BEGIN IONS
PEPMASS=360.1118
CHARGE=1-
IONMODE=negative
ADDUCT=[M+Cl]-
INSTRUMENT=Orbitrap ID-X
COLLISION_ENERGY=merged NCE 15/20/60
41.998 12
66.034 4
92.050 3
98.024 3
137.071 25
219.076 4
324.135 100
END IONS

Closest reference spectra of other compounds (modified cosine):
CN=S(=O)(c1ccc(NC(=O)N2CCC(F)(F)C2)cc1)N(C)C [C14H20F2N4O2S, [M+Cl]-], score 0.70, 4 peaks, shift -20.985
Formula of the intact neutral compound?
C18H19N3O3
What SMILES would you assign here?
O=C(Nc1onc2c1CCCC2)C1CC(=O)N(c2ccccc2)C1
